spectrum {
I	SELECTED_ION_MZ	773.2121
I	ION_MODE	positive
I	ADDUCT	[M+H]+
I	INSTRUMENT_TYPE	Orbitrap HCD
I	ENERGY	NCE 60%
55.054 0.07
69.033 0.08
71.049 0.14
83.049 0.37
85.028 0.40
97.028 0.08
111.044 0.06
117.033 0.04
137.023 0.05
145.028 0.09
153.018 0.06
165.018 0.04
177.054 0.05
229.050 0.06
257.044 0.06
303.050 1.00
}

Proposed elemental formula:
C33H40O21
Molecular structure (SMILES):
CC1OC(Oc2c(-c3ccc(O)c(O)c3)oc3cc(OC4OC(CO)C(O)C(O)C4O)cc(O)c3c2=O)C(O)C(O)C1OC1OC(CO)C(O)C(O)C1O
